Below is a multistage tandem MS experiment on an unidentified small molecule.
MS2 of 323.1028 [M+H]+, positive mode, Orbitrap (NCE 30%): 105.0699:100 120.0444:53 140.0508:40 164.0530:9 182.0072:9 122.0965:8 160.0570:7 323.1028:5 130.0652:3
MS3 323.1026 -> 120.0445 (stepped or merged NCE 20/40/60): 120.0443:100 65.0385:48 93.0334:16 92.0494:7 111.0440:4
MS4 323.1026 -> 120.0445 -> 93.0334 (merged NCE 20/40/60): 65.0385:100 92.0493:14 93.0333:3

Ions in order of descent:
C16H17F2N2OS+ -(C9H11F2NS)-> C7H6NO+ -(CHN)-> C6H5O+
{"formula": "C16H16F2N2OS", "smiles": "FC(F)Oc1ccccc1NC(=S)NCCc1ccccc1"}
